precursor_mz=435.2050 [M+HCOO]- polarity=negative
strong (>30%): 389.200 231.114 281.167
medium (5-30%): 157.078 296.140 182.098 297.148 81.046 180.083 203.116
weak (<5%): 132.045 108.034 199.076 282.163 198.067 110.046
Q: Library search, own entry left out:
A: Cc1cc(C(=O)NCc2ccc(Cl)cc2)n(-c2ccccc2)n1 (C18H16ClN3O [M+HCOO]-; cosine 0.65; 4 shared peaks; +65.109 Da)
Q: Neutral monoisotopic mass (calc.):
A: 390.2056
Q: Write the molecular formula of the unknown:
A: C23H26N4O2
Q: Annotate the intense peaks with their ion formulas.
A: 389.200 C23H25N4O2-; 296.140 C17H18N3O2-; 231.114 C13H15N2O2-; 157.078 C10H9N2-; 132.045 C8H6NO-; 81.046 C4H5N2-
Q: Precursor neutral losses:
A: CH2O2 (formic acid from the adduct) to 389.200
Q: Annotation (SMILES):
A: CCC(C)NC(=O)c1cccc(CNC(=O)c2cnc(C)n2-c2ccccc2)c1
Q: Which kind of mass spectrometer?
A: Bruker timsTOF Pro 2
Q: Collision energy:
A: 40 eV
Q: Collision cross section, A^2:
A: 200.4
